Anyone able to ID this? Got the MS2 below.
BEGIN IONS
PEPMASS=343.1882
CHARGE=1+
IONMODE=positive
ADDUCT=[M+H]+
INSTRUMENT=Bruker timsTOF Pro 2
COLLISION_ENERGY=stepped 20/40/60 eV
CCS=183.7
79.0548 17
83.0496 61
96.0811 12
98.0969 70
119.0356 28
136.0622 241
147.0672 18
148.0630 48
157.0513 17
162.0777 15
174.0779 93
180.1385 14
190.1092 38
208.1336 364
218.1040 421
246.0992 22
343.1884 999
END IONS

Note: [M+H]+ assumed; M = 343.1882 - 1.0073 = 342.1809 Da.
46 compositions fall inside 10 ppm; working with C17H22N6O2 (+1.5 ppm; RDBE 10).
Here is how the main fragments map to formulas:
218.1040 C10H12N5O+, loss of C7H11NO
208.1336 C12H18NO2+, loss of C5H5N5
190.1092 C9H12N5+, loss of C8H11NO2
174.0779 C8H8N5+, loss of C9H15NO2
148.0630 C6H6N5+, loss of C11H17NO2
136.0622 C5H6N5+, loss of C12H17NO2; protonated adenine
98.0969 C6H12N+, loss of C11H11N5O2
83.0496 C5H7O+, loss of C12H16N6O
Substructures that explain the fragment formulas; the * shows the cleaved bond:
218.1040 *C1CCC(Cn2cnc3c(N)ncnc32)O1
208.1336 *CC1CCC(C(=O)N(C2CC2)C2CC2)O1
190.1092 *CCC(*)Cn1cnc2c(N)ncnc21
174.0779 *CC(*)Cn1cnc2c(N)ncnc21
Note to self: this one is Nc1ncnc2c1ncn2CC1CCC(C(=O)N(C2CC2)C2CC2)O1, C17H22N6O2.
